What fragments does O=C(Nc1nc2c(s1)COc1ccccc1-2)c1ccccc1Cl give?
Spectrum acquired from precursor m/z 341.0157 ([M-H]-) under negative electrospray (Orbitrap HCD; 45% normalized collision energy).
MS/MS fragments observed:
179.0009|100 / 118.0292|18 / 341.0141|12 / 202.0197|12 / 144.0446|11 / 57.9751|11 / 201.0118|5 / 154.9900|4
